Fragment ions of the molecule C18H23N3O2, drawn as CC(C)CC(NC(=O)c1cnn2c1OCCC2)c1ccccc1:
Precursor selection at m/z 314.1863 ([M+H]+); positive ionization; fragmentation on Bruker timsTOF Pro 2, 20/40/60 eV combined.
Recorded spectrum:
strong (>30%): 91.055 105.070 168.078 314.187
medium (5-30%): 123.019 147.117 151.051
Collision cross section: 178.8
